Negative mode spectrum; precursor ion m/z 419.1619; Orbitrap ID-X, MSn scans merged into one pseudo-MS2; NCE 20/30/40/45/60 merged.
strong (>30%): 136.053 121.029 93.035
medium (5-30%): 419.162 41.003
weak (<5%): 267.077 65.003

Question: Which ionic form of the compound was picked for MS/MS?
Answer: [M-H]-
Question: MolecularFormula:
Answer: C24H24N2O5
Question: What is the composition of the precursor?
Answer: C24H23N2O5-
Question: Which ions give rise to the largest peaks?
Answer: 136.053 C8H8O2-; 121.029 C7H5O2-; 93.035 C6H5O-
Question: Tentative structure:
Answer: COc1ccc(CC(=O)Nc2ccc3c(c2)CN(C(=O)c2ccco2)CC3)cc1OC
